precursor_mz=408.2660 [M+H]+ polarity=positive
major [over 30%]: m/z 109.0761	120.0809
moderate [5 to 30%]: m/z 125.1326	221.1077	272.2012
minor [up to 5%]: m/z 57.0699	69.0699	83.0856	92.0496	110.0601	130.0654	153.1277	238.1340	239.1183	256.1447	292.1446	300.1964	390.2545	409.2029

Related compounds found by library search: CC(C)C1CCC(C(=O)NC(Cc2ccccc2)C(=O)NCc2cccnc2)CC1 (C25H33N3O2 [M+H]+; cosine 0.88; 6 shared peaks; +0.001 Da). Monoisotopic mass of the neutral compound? 407.2573. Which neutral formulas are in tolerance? C22H34FN3O3 (+0.7 ppm), C17H35ClFN7O (+2.8 ppm), C16H35FN7O2P (+3.3 ppm), C25H33N3O2 (+3.6 ppm), C22H37N3O2S (-4.7 ppm); 19 CHNOPSFCl formulas within 5 ppm. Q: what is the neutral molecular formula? C25H33N3O2. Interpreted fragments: 221.1077 C15H13N2+; 120.0809 C8H10N+; 109.0761 C6H9N2+. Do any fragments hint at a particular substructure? 120.0809 = phenylalanine immonium. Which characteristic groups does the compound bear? amide; benzene ring; pyridine. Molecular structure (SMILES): CC(C)C1CCC(C(=O)NC(Cc2ccccc2)C(=O)NCc2ccccn2)CC1. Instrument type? Orbitrap ID-X. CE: NCE 30.
